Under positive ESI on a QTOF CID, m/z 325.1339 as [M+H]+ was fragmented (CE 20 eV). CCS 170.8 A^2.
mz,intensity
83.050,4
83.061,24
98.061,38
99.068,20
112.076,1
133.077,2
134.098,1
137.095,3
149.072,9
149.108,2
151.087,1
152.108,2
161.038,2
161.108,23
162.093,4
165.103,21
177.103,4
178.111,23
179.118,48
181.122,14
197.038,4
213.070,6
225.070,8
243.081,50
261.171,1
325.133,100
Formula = C14H20N4O3S
Fragments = 243.081 C10H15N2O3S+, 165.103 C9H13N2O+, 149.072 C8H9N2O+, 98.061 C5H8NO+, 83.061 C4H7N2+
Smiles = Cn1cc(C2OCCCC2NS(=O)(=O)CC2(C#N)CC2)cn1
